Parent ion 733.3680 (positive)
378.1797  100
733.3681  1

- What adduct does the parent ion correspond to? [2M+Na]+
- What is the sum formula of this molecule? C20H25N3O3
- MS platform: Bruker timsTOF Pro 2
- Collision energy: 20 eV
- Collision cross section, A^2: 278.9
